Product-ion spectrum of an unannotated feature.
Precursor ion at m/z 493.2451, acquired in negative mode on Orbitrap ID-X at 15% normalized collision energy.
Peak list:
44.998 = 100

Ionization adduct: [M+HCOO]-. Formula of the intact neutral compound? C26H32N4O3. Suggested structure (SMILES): NC(=O)CN1CCCN(C(=O)C2CCC(=O)N(Cc3ccccc3)C2c2ccccc2)CC1.
